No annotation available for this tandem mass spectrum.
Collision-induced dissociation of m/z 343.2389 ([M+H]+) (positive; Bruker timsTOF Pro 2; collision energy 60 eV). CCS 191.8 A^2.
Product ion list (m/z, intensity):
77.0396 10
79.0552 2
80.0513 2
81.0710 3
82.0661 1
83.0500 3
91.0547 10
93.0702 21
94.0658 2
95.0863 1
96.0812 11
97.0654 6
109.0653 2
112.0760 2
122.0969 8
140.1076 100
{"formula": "C21H30N2O2", "smiles": "O=C(CN1CCC2CCC(O)C21)N1CCC(Cc2ccccc2)CC1"}
